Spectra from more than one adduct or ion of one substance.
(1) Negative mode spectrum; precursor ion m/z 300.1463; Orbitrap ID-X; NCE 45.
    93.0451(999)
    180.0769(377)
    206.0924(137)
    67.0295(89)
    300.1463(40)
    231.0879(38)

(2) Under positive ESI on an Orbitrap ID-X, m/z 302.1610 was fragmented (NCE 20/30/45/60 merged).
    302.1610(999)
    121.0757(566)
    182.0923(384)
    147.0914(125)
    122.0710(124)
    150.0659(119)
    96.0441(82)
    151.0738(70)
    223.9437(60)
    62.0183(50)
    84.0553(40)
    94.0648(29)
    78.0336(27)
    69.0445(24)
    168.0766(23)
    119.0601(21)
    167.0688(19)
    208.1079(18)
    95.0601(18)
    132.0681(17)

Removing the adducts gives 301.1536 from 300.1463 as [M-H]-, 301.1537 from 302.1610 as [M+H]+.
Question: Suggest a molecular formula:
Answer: C15H19N5O2
Question: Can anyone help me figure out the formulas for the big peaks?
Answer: from the [M+H]+ precursor, 182.0923 C8H12N3O2+, 150.0659 C7H8N3O+, 147.0914 C9H11N2+, 122.0710 C6H8N3+, 121.0757 C7H9N2+
Question: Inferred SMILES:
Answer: COCc1cc(=O)nc(N2CCN(c3ccccn3)CC2)[nH]1
